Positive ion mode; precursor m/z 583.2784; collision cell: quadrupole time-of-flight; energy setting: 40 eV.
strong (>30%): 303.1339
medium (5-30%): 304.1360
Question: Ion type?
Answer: [2M+Na]+
Question: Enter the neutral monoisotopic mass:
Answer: 280.1436
Question: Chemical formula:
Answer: C15H16N6
Question: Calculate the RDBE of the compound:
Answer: 11
